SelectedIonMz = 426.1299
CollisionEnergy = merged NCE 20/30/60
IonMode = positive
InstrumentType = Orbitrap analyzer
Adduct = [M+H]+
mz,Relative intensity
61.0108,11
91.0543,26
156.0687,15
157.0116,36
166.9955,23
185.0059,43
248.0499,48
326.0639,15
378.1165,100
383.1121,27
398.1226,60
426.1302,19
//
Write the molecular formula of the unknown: C20H14F3N7O. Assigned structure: Cc1ccc(-n2nnnc2-c2cnc(-c3ccc(C(N)=O)cc3)nc2C(F)(F)F)cc1.
